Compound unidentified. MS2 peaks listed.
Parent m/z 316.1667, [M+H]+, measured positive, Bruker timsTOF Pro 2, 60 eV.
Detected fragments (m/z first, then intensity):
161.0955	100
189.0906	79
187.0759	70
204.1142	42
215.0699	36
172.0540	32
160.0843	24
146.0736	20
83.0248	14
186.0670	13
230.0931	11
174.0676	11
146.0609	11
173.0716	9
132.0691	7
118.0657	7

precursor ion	C17H22N3O3+
formula	C17H21N3O3
rdbe	9
smiles	COc1cccc(-c2cc(NC(=O)C3OCCC3C)n(C)n2)c1
